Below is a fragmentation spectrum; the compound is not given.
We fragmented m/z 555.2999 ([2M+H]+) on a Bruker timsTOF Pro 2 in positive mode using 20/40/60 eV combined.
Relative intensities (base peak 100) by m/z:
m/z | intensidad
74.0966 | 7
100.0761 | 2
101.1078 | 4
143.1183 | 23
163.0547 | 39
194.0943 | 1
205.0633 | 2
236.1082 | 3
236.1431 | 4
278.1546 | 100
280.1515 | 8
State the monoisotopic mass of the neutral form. 277.1460. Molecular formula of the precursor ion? C22H47N6O6S2+. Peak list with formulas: 143.1183 C7H15N2O+, 101.1078 C5H13N2+, 74.0966 C4H12N+. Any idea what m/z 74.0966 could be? C4H12N+. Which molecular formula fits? C11H23N3O3S. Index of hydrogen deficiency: 2. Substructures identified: amide, sulfonamide. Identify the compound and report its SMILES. CC(C)N(C)S(=O)(=O)N1CCCN(C(C)=O)CC1.
